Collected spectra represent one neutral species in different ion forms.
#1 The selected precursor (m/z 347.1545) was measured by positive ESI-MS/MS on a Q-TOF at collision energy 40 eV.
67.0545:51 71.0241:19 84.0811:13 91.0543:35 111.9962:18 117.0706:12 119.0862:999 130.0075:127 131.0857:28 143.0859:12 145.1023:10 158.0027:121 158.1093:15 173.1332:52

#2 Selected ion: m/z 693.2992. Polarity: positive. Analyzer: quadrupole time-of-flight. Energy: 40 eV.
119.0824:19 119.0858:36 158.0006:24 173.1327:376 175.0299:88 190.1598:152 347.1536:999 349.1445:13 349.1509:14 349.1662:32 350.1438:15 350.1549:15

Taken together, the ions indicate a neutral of 346.1472 from 347.1545 as [M+H]+, 346.1460 from 693.2992 as [2M+H]+.
{"formula": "C17H22N4O2S", "fragments": "from the [M+H]+ precursor, 173.1332 C13H17+; 158.0027 C4H4N3O2S+; 130.0075 C3H4N3OS+; 119.0862 C9H11+; 67.0545 C5H7+", "name": "N-{[1-(3,4-dimethylphenyl)cyclobutyl]methyl}-2-[(5-oxo-4,5-dihydro-1H-1,2,4-triazol-3-yl)sulfanyl]acetamide", "smiles": "Cc1ccc(C2(CNC(=O)CSc3n[nH]c(=O)[nH]3)CCC2)cc1C"}
